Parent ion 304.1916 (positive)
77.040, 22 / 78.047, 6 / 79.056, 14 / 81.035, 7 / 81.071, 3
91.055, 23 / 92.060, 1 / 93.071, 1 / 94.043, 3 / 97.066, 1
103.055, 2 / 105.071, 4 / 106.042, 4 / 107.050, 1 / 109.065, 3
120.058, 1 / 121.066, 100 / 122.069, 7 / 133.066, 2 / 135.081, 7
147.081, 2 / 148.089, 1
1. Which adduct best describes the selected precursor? [M+H]+
2. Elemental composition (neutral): C18H25NO3
3. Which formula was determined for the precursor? C18H26NO3+
4. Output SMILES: COc1ccc(C(C)(C)CNC(=O)C2CC3CCC2O3)cc1
5. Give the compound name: N-[2-(4-methoxyphenyl)-2-methylpropyl]-7-oxabicyclo[2.2.1]heptane-2-carboxamide
6. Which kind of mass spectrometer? Bruker timsTOF Pro 2
7. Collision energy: 60 eV
8. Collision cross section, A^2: 173.5
